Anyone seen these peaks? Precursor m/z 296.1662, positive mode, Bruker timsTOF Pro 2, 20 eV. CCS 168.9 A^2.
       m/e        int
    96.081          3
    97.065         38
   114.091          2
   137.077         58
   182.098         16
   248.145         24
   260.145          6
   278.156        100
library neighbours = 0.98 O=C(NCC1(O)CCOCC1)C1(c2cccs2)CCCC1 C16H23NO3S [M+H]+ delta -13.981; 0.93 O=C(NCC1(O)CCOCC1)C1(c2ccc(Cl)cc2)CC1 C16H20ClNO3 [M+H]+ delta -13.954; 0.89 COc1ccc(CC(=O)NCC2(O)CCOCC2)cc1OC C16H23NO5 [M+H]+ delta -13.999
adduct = [M+H]+
formula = C16H22FNO3
precursor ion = C16H23FNO3+
smiles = CC(C)(C(=O)NCC1(O)CCOCC1)c1cccc(F)c1
